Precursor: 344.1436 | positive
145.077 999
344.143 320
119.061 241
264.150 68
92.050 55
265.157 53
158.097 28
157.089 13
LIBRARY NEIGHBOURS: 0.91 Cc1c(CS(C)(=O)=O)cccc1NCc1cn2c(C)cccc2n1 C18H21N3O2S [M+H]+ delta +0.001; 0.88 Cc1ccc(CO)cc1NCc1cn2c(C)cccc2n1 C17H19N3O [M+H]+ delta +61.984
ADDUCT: [M+H]+
NEUTRAL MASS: 343.1354
FORMULA: C18H21N3O2S
SMILES: Cc1ccc2nc(CNc3cccc(CS(C)(=O)=O)c3C)cn2c1
NAME: 3-(methanesulfonylmethyl)-2-methyl-N-({6-methylimidazo[1,2-a]pyridin-2-yl}methyl)aniline
INSTRUMENT: Bruker timsTOF Pro 2
COLLISION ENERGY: 20/40/60 eV combined
CCS: 172.9
